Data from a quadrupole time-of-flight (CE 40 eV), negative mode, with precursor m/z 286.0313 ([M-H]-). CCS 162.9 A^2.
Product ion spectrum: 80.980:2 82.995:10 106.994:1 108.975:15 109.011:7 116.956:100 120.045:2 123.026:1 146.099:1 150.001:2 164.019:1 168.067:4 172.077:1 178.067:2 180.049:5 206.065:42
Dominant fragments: 206.065 C11H12NOS-; 180.049 C9H10NOS-; 116.956 C4H2ClS-; 108.975 C5HOS-; 82.995 C4H3S-. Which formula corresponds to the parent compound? C12H14ClNO3S. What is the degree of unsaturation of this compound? 6. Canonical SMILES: CC1CCC(C(=O)O)N(C(=O)c2sccc2Cl)C1.
